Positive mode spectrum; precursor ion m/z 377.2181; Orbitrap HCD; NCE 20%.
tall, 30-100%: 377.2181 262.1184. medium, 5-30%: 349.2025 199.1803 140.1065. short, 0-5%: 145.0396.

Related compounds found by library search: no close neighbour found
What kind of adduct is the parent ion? [M+H]+
Elemental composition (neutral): C19H28N4O4
Q: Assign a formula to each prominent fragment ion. 262.1184 C13H16N3O3+, 199.1803 C11H23N2O+, 145.0396 C8H5N2O+, 140.1065 C8H14NO+
What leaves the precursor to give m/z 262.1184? C6H13NO
Functional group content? amide; tertiary amine; pyridine; morpholine; pyrrolidine
Any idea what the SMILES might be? CC1CN(CC2CCCN2C(=O)CNC(=O)c2ncccc2O)CC(C)O1
